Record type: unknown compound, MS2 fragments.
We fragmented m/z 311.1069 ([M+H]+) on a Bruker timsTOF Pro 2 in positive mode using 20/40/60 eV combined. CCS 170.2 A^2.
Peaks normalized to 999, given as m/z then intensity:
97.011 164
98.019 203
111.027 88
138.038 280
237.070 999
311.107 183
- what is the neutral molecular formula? C14H18N2O4S
- SMILES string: C(c1nc(C(C)(C)C(=O)OCC)cs1)N1C(=O)CCC1=O
